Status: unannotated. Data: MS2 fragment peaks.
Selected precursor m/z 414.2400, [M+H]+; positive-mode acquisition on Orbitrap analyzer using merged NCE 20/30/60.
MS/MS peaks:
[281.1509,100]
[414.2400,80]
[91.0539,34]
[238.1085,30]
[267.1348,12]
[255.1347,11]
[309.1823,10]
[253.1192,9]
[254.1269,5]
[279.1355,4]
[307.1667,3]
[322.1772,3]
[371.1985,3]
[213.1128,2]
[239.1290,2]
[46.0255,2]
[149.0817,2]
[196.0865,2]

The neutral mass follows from [M+H]+ as 414.2400 - 1.0073 = 413.2327 Da.
For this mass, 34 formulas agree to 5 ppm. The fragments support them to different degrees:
C24H27N7 -0.2 ppm, 99%
C20H32FN3O5 +0.3 ppm, 98%
C21H36FN3S2 -1.8 ppm, 97%
C21H28FN7O -2.9 ppm, 99%
Rather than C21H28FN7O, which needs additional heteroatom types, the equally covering C24H27N7 is selected (-0.2 ppm, RDBE 15).
What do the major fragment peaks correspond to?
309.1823 C17H21N6+, loss of C7H7N
281.1509 C15H17N6+, loss of C9H11N
267.1348 C14H15N6+, loss of C10H13N
255.1347 C13H15N6+, loss of C11H13N
253.1192 C13H13N6+, loss of C11H15N
238.1085 C13H12N5+, loss of C11H16N2
91.0539 C7H7+, loss of C17H21N7; benzyl/tropylium
Fragment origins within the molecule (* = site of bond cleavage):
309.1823 *c1nc(N2CCN(Cc3ccccc3)CC2)nc2c1cnn2C
255.1347 *N(*)c1nc(Nc2ccc(C)cc2)c2cnn(C)c2n1
253.1192 *N(*)c1nc(Nc2ccc(C)cc2)c2cnn(C)c2n1
238.1085 *c1nc(Nc2ccc(C)cc2)c2cnn(C)c2n1
Compound: Cc1ccc(Nc2nc(N3CCN(Cc4ccccc4)CC3)nc3c2cnn3C)cc1; Formula: C24H27N7
